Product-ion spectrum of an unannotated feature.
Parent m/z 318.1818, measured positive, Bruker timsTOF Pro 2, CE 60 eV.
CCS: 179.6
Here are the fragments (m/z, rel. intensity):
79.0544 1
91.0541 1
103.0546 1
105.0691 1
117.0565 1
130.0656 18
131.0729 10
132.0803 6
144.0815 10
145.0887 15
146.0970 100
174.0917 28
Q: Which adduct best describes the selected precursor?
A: [M+H]+
Q: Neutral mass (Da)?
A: 317.1739
Q: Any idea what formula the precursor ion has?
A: C17H24N3O3+
Q: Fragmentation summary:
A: 174.0917 C11H12NO+; 146.0970 C10H12N+; 145.0887 C10H11N+; 144.0815 C10H10N+; 132.0803 C9H10N+; 131.0729 C9H9N+; 130.0656 C9H8N+
Q: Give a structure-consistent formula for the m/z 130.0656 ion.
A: C9H8N+
Q: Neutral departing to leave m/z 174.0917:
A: C6H12N2O2
Q: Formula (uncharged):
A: C17H23N3O3
Q: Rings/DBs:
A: 8
Q: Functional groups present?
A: amide, lactam, alcohol, tertiary amine, benzene ring, piperidine
Q: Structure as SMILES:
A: CN1C(=O)CCc2cc(CN3CCCC(O)(C(N)=O)C3)ccc21
